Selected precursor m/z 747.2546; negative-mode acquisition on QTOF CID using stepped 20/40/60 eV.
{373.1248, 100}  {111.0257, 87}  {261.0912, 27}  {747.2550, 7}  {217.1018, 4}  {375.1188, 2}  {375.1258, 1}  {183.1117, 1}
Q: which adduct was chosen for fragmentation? [2M-H]-. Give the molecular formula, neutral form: C16H23FN2O5S. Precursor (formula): C32H45F2N4O10S2-. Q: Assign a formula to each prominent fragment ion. 217.1018 C9H17N2O2S-; 111.0257 C6H4FO-. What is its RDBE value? 6. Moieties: carboxylic acid, tertiary amine, sulfonamide, benzene ring, piperidine, aryl fluoride. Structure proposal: O=S(C)(=O)N1CCC(N(CCOc2ccc(F)cc2)CC(=O)O)CC1.
